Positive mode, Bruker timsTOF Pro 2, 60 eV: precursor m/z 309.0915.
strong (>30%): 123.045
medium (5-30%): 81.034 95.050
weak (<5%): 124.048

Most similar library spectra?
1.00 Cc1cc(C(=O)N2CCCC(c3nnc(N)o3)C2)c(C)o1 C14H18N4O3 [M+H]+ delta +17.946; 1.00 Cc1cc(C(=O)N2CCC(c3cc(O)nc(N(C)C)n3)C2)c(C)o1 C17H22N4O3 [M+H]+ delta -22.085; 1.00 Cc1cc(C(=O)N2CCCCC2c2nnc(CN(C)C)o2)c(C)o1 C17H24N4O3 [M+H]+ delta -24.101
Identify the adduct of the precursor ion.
[M+H]+
What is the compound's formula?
C14H16N2O4S
Assign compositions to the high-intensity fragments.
123.045 C7H7O2+, 95.050 C6H7O+, 81.034 C5H5O+
What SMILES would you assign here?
CCOC(=O)c1csc(CNC(=O)c2cc(C)oc2C)n1
